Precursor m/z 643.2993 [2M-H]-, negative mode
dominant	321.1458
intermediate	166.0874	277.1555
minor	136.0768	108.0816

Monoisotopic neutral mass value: 322.1529
Formula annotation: C16H22N2O5
Fragment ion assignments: 321.1458 C16H21N2O5-, 277.1555 C15H21N2O3-, 166.0874 C9H12NO2-
Give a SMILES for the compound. Cc1cc(C2(C(=O)N3CCCC(C(=O)O)C3)CCOCC2)on1
Instrument: Bruker timsTOF Pro 2
CE: stepped 20/40/60 eV
Collision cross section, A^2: 245.6
